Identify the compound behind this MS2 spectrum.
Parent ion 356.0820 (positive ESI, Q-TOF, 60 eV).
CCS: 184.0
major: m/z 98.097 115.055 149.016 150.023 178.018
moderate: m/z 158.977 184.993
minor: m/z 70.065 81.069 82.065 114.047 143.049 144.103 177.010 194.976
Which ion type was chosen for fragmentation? [M+H]+
Best-fit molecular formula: C17H19Cl2NO3
Annotated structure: CC1(C(=O)O)CCCN(C(=O)C2CC2c2cc(Cl)cc(Cl)c2)C1
